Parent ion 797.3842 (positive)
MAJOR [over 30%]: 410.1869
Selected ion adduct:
[2M+Na]+
Top-ranked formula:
C21H29N3O2S
rdbe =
9
Instrument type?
Bruker timsTOF Pro 2
CE:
40 eV
Collision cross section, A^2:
285.4
